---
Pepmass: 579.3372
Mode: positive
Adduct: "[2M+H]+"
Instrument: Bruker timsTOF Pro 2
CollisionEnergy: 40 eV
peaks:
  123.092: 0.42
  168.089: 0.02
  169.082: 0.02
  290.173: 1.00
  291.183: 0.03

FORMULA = C13H19N7O
SMILES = CCn1ccnc1C(C)NC(=O)c1nc2n(n1)CCCN2
